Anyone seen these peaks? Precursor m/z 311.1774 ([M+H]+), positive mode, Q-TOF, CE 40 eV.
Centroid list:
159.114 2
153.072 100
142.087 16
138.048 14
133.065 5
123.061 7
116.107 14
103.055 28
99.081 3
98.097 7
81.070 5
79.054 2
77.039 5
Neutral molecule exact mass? 310.1693. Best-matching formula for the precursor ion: C16H24FN2O3+. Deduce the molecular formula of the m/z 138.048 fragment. C8H7FO+. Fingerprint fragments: 77.039 = phenyl. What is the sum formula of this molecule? C16H23FN2O3. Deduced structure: COc1cccc(F)c1C(C)NC(=O)N1CCC(CO)CC1.
